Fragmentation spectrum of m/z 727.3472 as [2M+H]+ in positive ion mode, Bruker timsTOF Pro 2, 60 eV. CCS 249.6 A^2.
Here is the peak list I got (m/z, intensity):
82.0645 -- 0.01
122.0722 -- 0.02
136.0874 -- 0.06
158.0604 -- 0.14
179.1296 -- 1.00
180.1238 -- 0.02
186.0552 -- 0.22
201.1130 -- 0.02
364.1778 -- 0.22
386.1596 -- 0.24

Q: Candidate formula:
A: C20H21N5O2
Q: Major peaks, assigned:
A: 364.1778 C20H22N5O2+; 186.0552 C11H8NO2+; 179.1296 C9H15N4+; 158.0604 C10H8NO+; 136.0874 C7H10N3+
Q: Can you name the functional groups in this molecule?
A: amide; benzene ring; pyridine
Q: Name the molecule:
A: 3-{2-oxo-2-[4-(pyridazin-3-yl)-1,4-diazepan-1-yl]ethyl}-1,2-dihydroquinolin-2-one
Q: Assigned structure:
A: C(=O)(Cc1cc2ccccc2[nH]c1=O)N1CCCN(c2cccnn2)CC1
